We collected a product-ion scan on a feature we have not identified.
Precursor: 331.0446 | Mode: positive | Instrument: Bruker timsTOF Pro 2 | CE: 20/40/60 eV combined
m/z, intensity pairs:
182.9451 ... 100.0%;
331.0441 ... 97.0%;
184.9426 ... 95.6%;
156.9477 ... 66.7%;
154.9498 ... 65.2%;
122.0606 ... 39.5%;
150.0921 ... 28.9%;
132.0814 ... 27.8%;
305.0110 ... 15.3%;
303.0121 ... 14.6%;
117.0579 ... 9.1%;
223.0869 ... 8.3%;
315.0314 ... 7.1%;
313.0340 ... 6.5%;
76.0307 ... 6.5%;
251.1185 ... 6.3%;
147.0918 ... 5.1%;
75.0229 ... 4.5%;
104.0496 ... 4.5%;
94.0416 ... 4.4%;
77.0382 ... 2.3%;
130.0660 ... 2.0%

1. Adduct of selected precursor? [M+H]+
2. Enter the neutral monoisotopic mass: 330.0368
3. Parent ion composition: C16H16BrN2O+
4. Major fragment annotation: 303.0121 C14H12BrN2O+; 182.9451 C7H4BrO+; 154.9498 C6H4Br+; 132.0814 C9H10N+; 122.0606 C7H8NO+
5. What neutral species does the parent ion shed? C2H4 (ethylene) to 303.0121
6. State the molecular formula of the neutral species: C16H15BrN2O
7. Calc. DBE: 10
8. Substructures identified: amide; aniline nitrogen; benzene ring; aryl bromide
9. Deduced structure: O=C(Nc1ccc2c(c1)NCCC2)c1ccccc1Br
